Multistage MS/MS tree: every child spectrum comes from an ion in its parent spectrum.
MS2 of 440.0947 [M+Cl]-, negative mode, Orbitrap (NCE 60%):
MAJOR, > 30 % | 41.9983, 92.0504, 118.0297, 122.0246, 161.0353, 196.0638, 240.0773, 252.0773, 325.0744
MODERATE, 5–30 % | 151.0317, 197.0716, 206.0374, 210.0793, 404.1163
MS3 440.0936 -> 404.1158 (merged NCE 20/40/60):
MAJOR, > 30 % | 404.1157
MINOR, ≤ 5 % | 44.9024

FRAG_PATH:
C23H20Cl2N3O2- -(ClH)-> C23H19ClN3O2-
Question: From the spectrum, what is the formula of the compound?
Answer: C23H20ClN3O2
Question: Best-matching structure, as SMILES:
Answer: O=C(NCC1(c2ccc(Cl)cc2)CC1)c1ccc(NC(=O)c2ccncc2)cc1
